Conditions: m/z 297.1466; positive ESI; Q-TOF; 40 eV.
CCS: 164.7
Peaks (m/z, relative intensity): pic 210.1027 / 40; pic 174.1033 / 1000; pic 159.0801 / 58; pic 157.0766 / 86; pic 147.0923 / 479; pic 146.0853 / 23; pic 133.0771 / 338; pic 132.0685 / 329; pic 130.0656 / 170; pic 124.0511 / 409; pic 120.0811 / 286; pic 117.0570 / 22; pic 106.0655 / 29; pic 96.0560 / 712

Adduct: [M+H]+
Formula: C15H16N6O
Name: N-[1-(2-methylphenyl)-1H-pyrazol-5-yl]-3-(4H-1,2,4-triazol-3-yl)propanamide
Smiles: Cc1ccccc1-n1nccc1NC(=O)CCc1nnc[nH]1
